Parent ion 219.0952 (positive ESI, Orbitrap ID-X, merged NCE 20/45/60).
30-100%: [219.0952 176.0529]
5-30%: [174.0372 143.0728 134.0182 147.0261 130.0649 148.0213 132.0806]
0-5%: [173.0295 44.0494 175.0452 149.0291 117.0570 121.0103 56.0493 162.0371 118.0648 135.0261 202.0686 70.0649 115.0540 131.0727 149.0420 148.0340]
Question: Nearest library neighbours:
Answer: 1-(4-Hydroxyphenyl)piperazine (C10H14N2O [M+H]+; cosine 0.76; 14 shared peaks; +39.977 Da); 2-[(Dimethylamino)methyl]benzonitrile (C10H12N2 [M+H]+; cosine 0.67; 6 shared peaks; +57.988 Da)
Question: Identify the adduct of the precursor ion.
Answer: [M+H]+
Question: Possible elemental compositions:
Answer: C12H14N2S (+0.7 ppm), C11H16ClFO (+2.5 ppm), C10H16FO2P (+3.3 ppm), C9H15FN2OS (-4.5 ppm); 5 CHNOPSFCl formulas within 5 ppm
Question: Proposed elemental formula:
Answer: C12H14N2S
Question: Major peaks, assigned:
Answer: 176.0529 C10H10NS+, 174.0372 C10H8NS+, 148.0213 C8H6NS+, 147.0261 C9H7S+, 134.0182 C8H6S+
Question: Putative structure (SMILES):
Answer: c1cc(N2CCNCC2)c2ccsc2c1
